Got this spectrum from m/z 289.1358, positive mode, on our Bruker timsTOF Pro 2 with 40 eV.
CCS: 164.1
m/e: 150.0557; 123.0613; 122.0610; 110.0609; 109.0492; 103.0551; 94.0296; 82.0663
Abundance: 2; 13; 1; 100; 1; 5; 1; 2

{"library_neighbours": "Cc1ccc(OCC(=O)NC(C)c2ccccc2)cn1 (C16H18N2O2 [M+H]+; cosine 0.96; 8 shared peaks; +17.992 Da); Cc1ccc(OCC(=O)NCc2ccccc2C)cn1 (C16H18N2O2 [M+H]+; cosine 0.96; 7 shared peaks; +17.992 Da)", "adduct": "[M+H]+", "formula": "C16H17FN2O2", "smiles": "Cc1ccc(OCC(=O)NC(C)c2ccc(F)cc2)cn1"}
